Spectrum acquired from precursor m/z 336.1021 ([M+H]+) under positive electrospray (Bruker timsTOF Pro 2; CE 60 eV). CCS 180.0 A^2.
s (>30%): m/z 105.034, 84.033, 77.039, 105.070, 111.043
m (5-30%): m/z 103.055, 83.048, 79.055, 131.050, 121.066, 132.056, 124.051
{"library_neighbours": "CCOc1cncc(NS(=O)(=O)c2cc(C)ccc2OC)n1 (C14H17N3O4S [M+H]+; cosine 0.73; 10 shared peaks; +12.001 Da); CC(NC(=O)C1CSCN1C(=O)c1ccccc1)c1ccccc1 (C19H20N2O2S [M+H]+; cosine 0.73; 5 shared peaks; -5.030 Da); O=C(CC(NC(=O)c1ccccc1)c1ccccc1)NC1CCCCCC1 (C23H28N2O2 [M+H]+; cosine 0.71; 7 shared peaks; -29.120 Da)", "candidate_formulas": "C10H20F2NO7P (+0.8 ppm), C15H17N3O4S (+2.5 ppm), C13H19FNO6P (+4.2 ppm), C17H18ClNO4 (+7.1 ppm); 78 CHNOPSFCl formulas within 10 ppm", "formula": "C15H17N3O4S", "rdbe": "9", "smiles": "CCOc1cncc(NS(=O)(=O)c2cccc3c2OCCC3)n1"}
